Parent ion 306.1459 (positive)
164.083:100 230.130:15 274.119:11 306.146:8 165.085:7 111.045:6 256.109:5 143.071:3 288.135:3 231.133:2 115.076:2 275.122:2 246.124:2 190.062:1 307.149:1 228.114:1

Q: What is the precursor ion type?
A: [M+H]+
Q: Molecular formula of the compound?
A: C15H19N3O4
Q: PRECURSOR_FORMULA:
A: C15H20N3O4+
Q: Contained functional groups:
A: ester; amide; methoxy; furan; pyrazole
Q: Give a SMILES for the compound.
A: COC(=O)CCCCC(=O)Nc1cc(-c2ccc(C)o2)n[nH]1
Q: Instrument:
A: Bruker timsTOF Pro 2
Q: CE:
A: 20 eV
